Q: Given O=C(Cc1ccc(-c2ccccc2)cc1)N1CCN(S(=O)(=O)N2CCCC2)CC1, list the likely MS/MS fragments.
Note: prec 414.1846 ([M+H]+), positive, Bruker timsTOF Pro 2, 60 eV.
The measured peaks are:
72.0811 6
83.0607 4
85.0765 8
149.0385 8
152.0625 11
165.0707 12
167.0862 100
CCS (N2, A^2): 205.1
